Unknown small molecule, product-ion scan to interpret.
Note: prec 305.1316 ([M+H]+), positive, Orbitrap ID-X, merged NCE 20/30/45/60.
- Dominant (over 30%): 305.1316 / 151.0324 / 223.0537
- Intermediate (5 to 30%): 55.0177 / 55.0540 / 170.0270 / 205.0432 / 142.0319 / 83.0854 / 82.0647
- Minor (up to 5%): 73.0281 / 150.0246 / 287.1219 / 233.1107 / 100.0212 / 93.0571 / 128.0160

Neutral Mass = 304.1245
Precursor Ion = C16H21N2O2S+
Fragments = 223.0537 C10H11N2O2S+; 205.0432 C10H9N2OS+; 151.0324 C7H7N2S+; 83.0854 C6H11+; 73.0281 C3H5O2+; 55.0540 C4H7+; 55.0177 C3H3O+
Formula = C16H20N2O2S
Rdbe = 8
Groups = carboxylic acid; thioether; benzene ring; imidazole
Smiles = O=C(O)CCSc1nc2ccccc2n1C1CCCCC1
